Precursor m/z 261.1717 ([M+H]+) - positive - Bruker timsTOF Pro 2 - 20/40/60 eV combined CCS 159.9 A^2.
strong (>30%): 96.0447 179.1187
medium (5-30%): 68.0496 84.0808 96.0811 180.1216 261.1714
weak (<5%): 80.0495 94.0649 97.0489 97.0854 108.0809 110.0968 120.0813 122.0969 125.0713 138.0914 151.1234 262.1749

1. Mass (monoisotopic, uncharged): 260.1637
2. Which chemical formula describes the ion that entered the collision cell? C14H21N4O+
3. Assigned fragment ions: 179.1187 C10H15N2O+, 96.0811 C6H10N+, 96.0447 C5H6NO+, 84.0808 C5H10N+, 68.0496 C4H6N+
4. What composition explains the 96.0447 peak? C5H6NO+
5. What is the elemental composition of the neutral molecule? C14H20N4O
6. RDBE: 7
7. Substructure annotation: tertiary amine, pyrrolidine, pyrazole
8. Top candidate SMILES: n1cc(C)cn1CC1CCCN1Cc1cc(C)no1
